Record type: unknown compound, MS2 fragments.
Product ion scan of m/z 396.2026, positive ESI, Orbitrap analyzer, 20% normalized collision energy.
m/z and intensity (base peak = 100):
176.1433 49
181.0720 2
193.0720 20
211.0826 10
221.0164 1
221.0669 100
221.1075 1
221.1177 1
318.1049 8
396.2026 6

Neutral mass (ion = [M+H]+): 396.2026 - 1.0073 = 395.1953 Da.
The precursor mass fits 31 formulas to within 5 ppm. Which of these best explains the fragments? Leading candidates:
C21H33NO2S2 +0.1 ppm, 88%
C21H25N5O3 -1.1 ppm, 95%
C13H27ClFN9O2 -1.8 ppm, 84%
C14H31ClN7O2P -3.1 ppm, 84%
C18H26FN5O4 -3.9 ppm, 95%
Rather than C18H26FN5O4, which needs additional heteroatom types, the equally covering C21H25N5O3 is selected (-1.1 ppm, RDBE 12).
Fragment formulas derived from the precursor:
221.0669 C9H9N4O3+, loss of C12H17N
193.0720 C8H9N4O2+, loss of C13H17NO
176.1433 C12H18N+, loss of C9H8N4O3
Note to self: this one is Cn1cnc2c1c(=O)n(CC(=O)N1CCCCC1Cc1ccccc1)c(=O)n2C, C21H25N5O3.
